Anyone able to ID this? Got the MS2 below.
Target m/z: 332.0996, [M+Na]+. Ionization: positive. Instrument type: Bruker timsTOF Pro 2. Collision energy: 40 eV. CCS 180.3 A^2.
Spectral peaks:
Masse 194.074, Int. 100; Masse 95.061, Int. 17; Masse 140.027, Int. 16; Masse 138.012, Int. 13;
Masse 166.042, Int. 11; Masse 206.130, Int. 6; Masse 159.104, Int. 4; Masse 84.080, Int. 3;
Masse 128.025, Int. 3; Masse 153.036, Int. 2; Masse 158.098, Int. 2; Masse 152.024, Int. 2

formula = C15H14F3N3O
smiles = CCN(C(=O)c1ccnc(C)n1)c1ccc(C(F)(F)F)cc1
